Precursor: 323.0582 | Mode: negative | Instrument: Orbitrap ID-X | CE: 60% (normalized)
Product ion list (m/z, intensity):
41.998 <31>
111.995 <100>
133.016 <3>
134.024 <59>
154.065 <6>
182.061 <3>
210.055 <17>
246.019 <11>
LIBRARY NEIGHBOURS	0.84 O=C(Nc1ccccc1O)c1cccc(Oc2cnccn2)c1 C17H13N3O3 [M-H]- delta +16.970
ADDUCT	[M-H]-
CANDIDATE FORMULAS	C10H16F4O5S (+0.1 ppm), C19H8N4O2 (+2.3 ppm), C18H13ClN2O2 (-3.3 ppm), C12H18Cl2N2O4 (+3.4 ppm), C9H20ClF2N2O2PS (+4.6 ppm); 51 CHNOPSFCl formulas within 5 ppm
FORMULA	C18H13ClN2O2
PRECURSOR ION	C18H12ClN2O2-
FRAGMENTS	134.024 C7H4NO2-; 111.995 C5H3ClN-; 41.998 CNO-
SMILES	O=C(Nc1ccc(Oc2ccccc2)cc1)c1ccnc(Cl)c1
